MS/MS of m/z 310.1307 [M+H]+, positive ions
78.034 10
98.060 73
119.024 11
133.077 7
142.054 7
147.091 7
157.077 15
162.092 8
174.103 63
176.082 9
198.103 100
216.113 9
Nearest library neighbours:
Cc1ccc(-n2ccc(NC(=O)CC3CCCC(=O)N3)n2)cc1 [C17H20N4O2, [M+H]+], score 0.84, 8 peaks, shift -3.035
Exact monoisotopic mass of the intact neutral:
309.1226
Which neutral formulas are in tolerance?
C16H15N5O2 (+2.7 ppm), C15H20ClN3O2 (-3.2 ppm), C13H19ClF3N3 (+4.7 ppm), C8H20ClN9S (-5.4 ppm), C9H20FN7S2 (+9.3 ppm); 32 CHNOPSFCl formulas within 10 ppm
Composition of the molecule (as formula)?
C16H15N5O2
What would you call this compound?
2-phenyl-4-{[1,2,3,4]tetrazolo[1,5-a]pyridine-6-carbonyl}morpholine
What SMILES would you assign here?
O=C(c1ccc2nnnn2c1)N1CCOC(c2ccccc2)C1
Which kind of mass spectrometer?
Bruker timsTOF Pro 2
Which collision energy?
40 eV
CCS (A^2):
175.6
